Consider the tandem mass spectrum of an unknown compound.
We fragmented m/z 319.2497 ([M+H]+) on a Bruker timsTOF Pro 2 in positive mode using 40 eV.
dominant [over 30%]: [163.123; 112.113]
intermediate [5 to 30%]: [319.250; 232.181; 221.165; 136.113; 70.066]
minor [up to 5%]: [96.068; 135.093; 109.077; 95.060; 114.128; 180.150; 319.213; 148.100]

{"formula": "C18H30N4O", "smiles": "CC(C)N1CCCC(N2CCC(Cc3nccn3C)CC2)C1=O", "name": "4-[(1-methyl-1H-imidazol-2-yl)methyl]-1'-(propan-2-yl)-[1,3'-bipiperidin]-2'-one"}
